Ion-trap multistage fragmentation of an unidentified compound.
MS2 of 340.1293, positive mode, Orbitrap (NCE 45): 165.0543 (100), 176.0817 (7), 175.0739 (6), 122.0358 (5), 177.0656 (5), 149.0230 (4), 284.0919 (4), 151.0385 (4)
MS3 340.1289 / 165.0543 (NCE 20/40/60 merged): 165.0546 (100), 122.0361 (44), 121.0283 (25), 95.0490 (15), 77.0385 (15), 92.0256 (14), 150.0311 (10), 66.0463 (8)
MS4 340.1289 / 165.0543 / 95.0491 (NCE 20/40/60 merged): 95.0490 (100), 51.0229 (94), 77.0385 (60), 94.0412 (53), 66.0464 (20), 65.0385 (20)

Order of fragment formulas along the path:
C18H18N3O4+, minus C9H9N3O gives C9H9O3+, minus C3H2O2 gives C6H7O+
adduct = [M+H]+
formula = C18H17N3O4
smiles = COc1cccc(C(=O)Nc2ccc(-c3nnc(C)o3)cc2)c1OC
